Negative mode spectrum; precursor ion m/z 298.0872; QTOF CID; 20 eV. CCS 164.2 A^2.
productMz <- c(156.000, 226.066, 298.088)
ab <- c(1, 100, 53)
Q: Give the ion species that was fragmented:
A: [M-H]-
Q: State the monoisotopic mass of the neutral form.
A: 299.0940
Q: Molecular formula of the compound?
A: C12H17N3O4S
Q: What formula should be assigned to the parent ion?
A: C12H16N3O4S-
Q: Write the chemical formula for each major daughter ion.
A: 226.066 C9H12N3O2S-
Q: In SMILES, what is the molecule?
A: O=C(O)CCNc1cc(S(=O)(=O)N2CCCC2)ccn1
